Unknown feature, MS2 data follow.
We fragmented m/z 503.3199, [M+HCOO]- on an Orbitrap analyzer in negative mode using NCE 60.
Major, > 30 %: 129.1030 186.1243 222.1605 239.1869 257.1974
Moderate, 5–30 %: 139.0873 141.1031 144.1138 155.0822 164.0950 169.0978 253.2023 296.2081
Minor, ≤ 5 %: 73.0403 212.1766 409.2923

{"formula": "C21H42N6O5", "smiles": "C(=O)(NC(CO)C(=O)NC(CCCCN)C(=O)NC(CC(C)C)C(N)=O)C(N)CC(C)C", "name": "LSKL, Inhibitor of Thrombospondin (TSP-1)"}
